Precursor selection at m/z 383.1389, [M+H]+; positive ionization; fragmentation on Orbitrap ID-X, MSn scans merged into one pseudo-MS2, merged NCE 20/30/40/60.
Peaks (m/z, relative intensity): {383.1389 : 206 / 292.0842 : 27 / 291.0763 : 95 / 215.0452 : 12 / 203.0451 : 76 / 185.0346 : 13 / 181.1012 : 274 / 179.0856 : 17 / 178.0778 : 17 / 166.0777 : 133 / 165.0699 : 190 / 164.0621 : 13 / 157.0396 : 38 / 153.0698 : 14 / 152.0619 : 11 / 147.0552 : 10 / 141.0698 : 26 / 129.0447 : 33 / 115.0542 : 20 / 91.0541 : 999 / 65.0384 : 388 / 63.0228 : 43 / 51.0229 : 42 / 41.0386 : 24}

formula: C24H18N2O3
precursor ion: C24H19N2O3+
neutral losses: C7H8 (toluene) to 291.0763
groups: nitrile; benzene ring; pyridine
smiles: N#Cc1c[nH]c2cc(OCc3ccccc3)c(OCc3ccccc3)cc2c1=O
